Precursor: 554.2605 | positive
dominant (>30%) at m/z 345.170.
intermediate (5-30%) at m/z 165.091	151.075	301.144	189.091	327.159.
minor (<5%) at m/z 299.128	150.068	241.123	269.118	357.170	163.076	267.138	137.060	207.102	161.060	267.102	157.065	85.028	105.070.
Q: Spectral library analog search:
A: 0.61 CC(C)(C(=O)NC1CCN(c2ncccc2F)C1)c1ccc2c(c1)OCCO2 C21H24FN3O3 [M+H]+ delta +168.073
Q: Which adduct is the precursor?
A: [M+NH4]+
Q: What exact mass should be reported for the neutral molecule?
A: 536.2258
Q: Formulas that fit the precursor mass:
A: C19H42FN4O6PS2 (-0.1 ppm), C27H36O11 (+1.7 ppm), C21H37N4O10P (+3.6 ppm); 200 CHNOPSFCl formulas within 5 ppm
Q: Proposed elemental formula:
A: C27H36O11
Q: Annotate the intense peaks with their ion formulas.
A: 345.170 C20H25O5+, 327.159 C20H23O4+, 301.144 C18H21O4+, 299.128 C18H19O4+, 189.091 C12H13O2+, 165.091 C10H13O2+, 151.075 C9H11O2+, 150.068 C9H10O2+
Q: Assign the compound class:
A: Phenylpropanoids and polyketides / 2-arylbenzofuran flavonoids
Q: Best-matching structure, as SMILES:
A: COc1ccc(C2Oc3c(OC)cc(CCCO)cc3C2COC2OC(CO)C(O)C(O)C2O)cc1OC
Q: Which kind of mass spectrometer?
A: Orbitrap ID-X, MSn scans merged into one pseudo-MS2
Q: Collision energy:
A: NCE 15/20/40/60 merged
